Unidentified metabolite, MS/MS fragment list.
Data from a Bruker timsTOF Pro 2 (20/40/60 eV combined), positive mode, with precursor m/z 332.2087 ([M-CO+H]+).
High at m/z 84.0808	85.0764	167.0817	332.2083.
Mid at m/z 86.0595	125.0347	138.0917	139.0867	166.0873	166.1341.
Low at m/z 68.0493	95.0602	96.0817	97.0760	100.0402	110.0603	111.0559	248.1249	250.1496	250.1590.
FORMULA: C18H25N5O3
SMILES: Cn1ccc(C(=O)NC2(C3CCCN3C(=O)CC3CCC(=O)N3)CC2)n1
